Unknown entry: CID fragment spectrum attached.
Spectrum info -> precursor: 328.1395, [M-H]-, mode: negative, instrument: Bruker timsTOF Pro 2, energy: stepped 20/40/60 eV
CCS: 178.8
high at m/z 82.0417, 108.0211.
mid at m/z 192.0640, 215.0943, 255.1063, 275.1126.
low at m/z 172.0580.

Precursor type [M-H]-; M(neutral) = 328.1395 + 1.0073 = 329.1468 Da.
Candidate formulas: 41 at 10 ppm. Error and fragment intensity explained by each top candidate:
C14H18F3N5O +1.3 ppm, 100%
C10H25FN5O2PS +5.2 ppm, 100%
C14H23F4NOS +9.5 ppm, 100%
Result: C14H18F3N5O (+1.3 ppm, RDBE 7). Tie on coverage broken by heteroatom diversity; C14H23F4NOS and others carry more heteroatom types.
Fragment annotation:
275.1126 C11H14F3N4O-, loss of C3H3N
255.1063 C11H13F2N4O-, loss of C3H4FN
215.0943 C11H11N4O-, loss of C3H6F3N
192.0640 C8H9F3NO-, loss of C6H8N4
172.0580 C8H8F2NO-, loss of C6H9FN4
108.0211 C4H2N3O-, loss of C10H15F3N2
For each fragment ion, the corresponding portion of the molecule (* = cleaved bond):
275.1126 *n1ccc(NC(=O)NC(C2CCCC2)C(F)(F)F)n1
192.0640 *C(=O)NC(C1CCCC1)C(F)(F)F
108.0211 *C(=O)Nc1ccn(*)n1
It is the C14H18F3N5O compound drawn as N#CCCn1ccc(NC(=O)NC(C2CCCC2)C(F)(F)F)n1.
